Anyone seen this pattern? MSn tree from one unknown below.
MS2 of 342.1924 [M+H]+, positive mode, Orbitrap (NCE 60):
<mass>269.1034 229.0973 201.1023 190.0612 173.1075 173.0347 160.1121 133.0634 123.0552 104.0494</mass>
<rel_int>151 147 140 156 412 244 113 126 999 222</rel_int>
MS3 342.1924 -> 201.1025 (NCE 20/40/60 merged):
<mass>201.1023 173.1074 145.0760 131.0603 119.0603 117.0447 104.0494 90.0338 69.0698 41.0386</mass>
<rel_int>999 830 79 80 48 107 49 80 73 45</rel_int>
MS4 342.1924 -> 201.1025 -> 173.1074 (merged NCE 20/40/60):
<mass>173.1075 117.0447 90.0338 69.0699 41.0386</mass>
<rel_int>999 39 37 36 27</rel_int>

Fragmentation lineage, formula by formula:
C18H24N5O2+ -(C6H11N3O)-> C12H13N2O+ -(CO)-> C11H13N2+
Formula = C18H23N5O2
Smiles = Cc1cc(C(=O)Nc2ccc(C(N)=O)c(N3CCCCC3)c2)n(C)n1
